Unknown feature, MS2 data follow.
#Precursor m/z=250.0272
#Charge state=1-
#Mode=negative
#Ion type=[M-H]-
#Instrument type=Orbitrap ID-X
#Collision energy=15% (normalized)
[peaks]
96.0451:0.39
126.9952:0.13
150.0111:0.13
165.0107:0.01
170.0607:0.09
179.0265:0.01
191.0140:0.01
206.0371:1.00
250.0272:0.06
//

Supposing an [M-H]- ion, M works out to 250.0272 + 1.0073 = 251.0345 Da.
Against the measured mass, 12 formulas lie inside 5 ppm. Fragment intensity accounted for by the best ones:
C10H6FN3O4 +1.0 ppm, 57%
C11H10NO4P -1.1 ppm, 100%
C12H10ClNO3 -1.8 ppm, 100%
C5H9F4N3O2S -2.7 ppm, 81%
C7H7F2N3O5 -3.6 ppm, 80%
Fragment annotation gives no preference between C12H10ClNO3 and C11H10NO4P; C12H10ClNO3 is the formula (-1.8 ppm, RDBE 8).
Annotated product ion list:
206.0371 C11H9ClNO-, loss of carbon dioxide (CO2)
170.0607 C11H8NO-, loss of CHClO2
150.0111 C8H5ClN-, loss of C4H4O3
96.0451 C5H6NO-, loss of C7H3ClO2
Fragment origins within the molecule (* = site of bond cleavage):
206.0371 *c1c(-c2ccccc2Cl)noc1CC
170.0607 *c1ccccc1-c1noc(CC)c1*
96.0451 *c1noc(CC)c1*
Solution: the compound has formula C12H10ClNO3 and SMILES CCc1onc(-c2ccccc2Cl)c1C(=O)O.
